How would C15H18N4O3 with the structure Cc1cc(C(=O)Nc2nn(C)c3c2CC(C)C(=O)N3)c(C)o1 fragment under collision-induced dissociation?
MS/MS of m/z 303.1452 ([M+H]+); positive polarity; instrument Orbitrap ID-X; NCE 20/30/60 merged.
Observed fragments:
43.018:9[C2H3O+] 53.038:8[C4H5+] 81.033:16[C5H5O+] 123.044:100[C7H7O2+] 181.108:5[C8H13N4O+] 182.092:3 303.145:66[C15H19N4O3+]
